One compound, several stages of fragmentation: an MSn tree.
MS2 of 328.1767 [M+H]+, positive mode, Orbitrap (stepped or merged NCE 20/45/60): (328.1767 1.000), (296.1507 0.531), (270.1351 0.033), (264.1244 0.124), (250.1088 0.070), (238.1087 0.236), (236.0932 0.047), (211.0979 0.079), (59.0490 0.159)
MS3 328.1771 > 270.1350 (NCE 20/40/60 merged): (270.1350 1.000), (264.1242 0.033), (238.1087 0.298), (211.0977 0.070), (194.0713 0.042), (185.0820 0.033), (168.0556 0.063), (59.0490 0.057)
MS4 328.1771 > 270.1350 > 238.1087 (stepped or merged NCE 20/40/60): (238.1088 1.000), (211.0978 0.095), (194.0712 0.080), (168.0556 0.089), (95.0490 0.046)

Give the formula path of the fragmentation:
C17H22N5O2+ -(C3H6O)-> C14H16N5O+ -(CH4O)-> C13H12N5+
State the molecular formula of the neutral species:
C17H21N5O2
Output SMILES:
COCCN(CCOC)c1ncnc2c1cnn2-c1ccccc1
